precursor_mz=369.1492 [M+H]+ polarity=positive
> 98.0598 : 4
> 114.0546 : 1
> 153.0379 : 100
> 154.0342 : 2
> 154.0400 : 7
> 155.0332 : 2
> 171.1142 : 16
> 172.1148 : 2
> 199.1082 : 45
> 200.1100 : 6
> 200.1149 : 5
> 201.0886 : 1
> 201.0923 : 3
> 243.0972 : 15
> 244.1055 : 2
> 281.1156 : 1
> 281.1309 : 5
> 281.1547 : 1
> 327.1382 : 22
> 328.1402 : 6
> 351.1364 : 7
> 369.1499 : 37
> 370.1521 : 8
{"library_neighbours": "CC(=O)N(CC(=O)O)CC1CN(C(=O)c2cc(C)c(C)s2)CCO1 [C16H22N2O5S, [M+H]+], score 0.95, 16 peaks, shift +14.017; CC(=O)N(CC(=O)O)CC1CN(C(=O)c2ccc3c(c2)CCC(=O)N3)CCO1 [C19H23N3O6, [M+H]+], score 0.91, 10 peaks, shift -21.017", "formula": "C17H24N2O5S", "precursor_ion": "C17H25N2O5S+", "fragments": "327.1382 C15H23N2O4S+, 243.0972 C10H15N2O5+, 199.1082 C9H15N2O3+, 171.1142 C8H15N2O2+, 153.0379 C8H9OS+", "rdbe": "7", "smiles": "CCc1sc(C(=O)N2CCOC(CN(CC(=O)O)C(C)=O)C2)cc1C", "instrument": "Bruker timsTOF Pro 2", "collision_energy": "20 eV", "ccs": "187.1"}
